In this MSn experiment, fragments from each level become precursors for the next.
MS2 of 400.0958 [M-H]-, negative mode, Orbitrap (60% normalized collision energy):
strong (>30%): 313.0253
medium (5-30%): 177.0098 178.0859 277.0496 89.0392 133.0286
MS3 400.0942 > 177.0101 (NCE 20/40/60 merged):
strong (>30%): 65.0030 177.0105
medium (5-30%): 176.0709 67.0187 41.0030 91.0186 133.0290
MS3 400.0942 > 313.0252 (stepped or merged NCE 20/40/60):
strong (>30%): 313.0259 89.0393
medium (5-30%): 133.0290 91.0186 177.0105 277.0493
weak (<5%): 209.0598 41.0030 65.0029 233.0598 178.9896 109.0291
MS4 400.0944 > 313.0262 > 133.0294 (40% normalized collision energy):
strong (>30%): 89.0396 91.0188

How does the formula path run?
C21H19ClNO5- -(C4H9NO)-> C17H10ClO4- -(C9H5ClO2)-> C8H5O2-
1. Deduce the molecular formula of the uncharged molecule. C21H20ClNO5
2. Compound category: Flavones
3. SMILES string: CN1CCC(c2c(O)cc(O)c3c(=O)cc(-c4ccccc4Cl)oc23)C1CO
4. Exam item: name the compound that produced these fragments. riviciclib
